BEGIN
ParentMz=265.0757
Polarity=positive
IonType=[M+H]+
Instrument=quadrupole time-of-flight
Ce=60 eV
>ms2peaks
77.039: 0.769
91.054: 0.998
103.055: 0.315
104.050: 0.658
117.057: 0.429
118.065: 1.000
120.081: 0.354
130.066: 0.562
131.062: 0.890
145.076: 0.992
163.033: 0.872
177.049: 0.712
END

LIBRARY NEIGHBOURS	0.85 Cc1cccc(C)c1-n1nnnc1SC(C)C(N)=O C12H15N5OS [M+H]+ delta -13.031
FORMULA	C11H12N4O2S
SMILES	Cc1ccc(C)c(-n2nnnc2SCC(=O)O)c1
